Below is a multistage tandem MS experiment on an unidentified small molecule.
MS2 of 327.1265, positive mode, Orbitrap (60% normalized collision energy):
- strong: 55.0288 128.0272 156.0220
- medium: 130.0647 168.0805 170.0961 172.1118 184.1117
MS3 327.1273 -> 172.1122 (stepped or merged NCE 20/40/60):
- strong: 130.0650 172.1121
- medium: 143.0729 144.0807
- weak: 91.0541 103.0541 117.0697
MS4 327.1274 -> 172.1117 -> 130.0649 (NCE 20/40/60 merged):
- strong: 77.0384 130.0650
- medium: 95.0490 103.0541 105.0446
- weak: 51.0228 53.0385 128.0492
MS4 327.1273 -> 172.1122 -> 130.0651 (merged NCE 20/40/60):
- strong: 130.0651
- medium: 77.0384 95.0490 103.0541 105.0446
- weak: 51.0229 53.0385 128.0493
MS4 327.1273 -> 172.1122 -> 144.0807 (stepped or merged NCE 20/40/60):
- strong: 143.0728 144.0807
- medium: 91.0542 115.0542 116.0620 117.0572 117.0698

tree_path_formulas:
C17H19N4OS+ -(C5H5N3OS)-> C12H14N+ -(C3H6)-> C9H8N+
C17H19N4OS+ -(C5H5N3OS)-> C12H14N+ -(C3H6)-> C9H8N+
C17H19N4OS+ -(C5H5N3OS)-> C12H14N+ -(C2H4)-> C10H10N+
Q: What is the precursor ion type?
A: [M+H]+
Q: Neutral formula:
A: C17H18N4OS
Q: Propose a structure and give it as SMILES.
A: c1nnc(SCC(=O)n2c3c(c4ccccc42)CCCC3)n1C
